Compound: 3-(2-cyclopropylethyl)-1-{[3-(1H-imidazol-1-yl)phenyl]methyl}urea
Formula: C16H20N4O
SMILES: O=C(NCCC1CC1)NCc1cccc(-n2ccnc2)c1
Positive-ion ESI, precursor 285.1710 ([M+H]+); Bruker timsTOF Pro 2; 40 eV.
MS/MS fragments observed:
MINOR (0-5%) at m/z 145.076 [C9H9N2+].
INTERMEDIATE (5-30%) at m/z 174.103 [C10H12N3+], 158.084 [C10H10N2+], 157.076 [C10H9N2+], 130.065.
DOMINANT (30-100%) at m/z 200.082 [C11H10N3O+].
